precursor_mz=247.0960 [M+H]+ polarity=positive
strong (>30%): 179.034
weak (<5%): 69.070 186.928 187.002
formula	C14H14O4
fragments	179.034 C9H7O4+, 69.070 C5H9+
class	Phenylpropanoids and polyketides / Coumarins and derivatives
np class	Shikimates and Phenylpropanoids > Coumarins > Simple coumarins
smiles	CC(C)=CCOc1cc2oc(=O)ccc2cc1O
name	Prenyletin
reported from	Pterocaulon polystachyum, Haplopappus multifolius and others
instrument	Orbitrap ID-X
collision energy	NCE 15
